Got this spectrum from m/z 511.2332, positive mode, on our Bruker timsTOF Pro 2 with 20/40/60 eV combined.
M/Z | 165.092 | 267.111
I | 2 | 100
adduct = [2M+Na]+
neutral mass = 244.1212
formula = C14H16N2O2
precursor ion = C28H32N4NaO4+
fragments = 267.111 C14H16N2NaO2+
smiles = CC(CC#N)N(C)C(=O)C1Cc2ccccc2O1
name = N-(1-cyanopropan-2-yl)-N-methyl-2,3-dihydro-1-benzofuran-2-carboxamide
